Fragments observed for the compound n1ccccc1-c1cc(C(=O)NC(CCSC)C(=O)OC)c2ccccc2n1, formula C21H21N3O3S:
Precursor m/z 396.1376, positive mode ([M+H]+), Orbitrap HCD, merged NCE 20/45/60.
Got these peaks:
205.076 999
206.084 246
233.071 377
238.074 21
288.113 154
396.138 668
